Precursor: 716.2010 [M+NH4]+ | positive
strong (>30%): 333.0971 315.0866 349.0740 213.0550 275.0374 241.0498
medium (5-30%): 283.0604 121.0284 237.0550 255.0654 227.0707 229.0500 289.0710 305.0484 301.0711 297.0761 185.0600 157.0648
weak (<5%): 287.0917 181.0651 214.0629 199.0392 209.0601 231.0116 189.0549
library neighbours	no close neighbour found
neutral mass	698.1669
formula	C34H34O14S
class	Naphthopyranones
smiles	COC(=O)CC1CC2(SC34CC(CC(=O)OC)OC(C)C3(O)C(=O)c3c(O)cccc3C4=O)C(=O)c3cccc(O)c3C(=O)C2(O)C(C)O1
name	(-)-BE-52440A
instrument	Orbitrap ID-X, MSn scans merged into one pseudo-MS2
collision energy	stepped or merged NCE 15/20/40/60
